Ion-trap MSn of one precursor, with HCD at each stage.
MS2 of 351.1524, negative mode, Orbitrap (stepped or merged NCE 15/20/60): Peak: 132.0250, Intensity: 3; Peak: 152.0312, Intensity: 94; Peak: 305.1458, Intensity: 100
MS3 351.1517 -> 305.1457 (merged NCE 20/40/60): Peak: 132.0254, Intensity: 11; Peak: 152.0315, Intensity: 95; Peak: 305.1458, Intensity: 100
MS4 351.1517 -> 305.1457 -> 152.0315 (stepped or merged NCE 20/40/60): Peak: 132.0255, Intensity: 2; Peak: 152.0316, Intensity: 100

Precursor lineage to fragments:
C18H21F2N2O3- -(CH2O2)-> C17H19F2N2O- -(C9H15NO)-> C8H4F2N-
Q: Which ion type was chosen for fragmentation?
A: [M+HCOO]-
Q: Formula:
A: C17H20F2N2O
Q: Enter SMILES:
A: CC1(C)CCC(NC(=O)c2cc3c(F)cc(F)cc3[nH]2)CC1
